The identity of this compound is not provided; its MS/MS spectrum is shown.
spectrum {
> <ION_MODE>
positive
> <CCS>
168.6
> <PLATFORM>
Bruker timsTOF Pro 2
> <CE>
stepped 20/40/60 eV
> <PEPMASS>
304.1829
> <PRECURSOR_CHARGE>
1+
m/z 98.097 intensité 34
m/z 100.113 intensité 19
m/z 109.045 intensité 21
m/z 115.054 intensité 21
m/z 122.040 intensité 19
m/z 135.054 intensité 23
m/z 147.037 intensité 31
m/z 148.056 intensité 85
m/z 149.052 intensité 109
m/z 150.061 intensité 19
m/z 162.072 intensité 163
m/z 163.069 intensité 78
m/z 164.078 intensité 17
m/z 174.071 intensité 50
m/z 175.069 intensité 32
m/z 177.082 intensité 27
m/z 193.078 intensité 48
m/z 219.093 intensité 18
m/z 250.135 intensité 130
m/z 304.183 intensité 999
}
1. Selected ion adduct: [M+H]+
2. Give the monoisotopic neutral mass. 303.1747
3. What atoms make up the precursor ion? C17H23FN3O+
4. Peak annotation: 250.135 C13H17FN3O+, 193.078 C10H10FN2O+, 175.069 C10H8FN2+, 174.071 C11H9FN+, 162.072 C10H9FN+, 149.052 C8H6FN2+, 148.056 C9H7FN+, 98.097 C6H12N+
5. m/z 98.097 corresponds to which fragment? C6H12N+
6. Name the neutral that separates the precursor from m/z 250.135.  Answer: C4H6
7. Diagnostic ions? 109.045 = fluorobenzyl
8. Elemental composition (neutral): C17H22FN3O
9. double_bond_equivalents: 8
10. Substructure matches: tertiary amine; aniline nitrogen; nitrile; benzene ring; morpholine; aryl fluoride
11. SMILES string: C1CC1CN(C)CC1CN(c2cccc(F)c2C#N)CCO1
